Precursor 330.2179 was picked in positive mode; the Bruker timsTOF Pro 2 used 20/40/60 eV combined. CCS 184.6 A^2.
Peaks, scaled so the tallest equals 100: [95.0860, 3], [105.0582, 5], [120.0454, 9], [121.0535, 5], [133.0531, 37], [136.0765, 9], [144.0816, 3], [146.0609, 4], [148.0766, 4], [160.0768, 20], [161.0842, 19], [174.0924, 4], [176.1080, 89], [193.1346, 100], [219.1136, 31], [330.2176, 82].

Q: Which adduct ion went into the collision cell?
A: [M+H]+
Q: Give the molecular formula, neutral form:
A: C19H27N3O2
Q: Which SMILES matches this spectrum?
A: COc1ccccc1N1CCC(NC(=O)NCC2CC=CCC2)C1
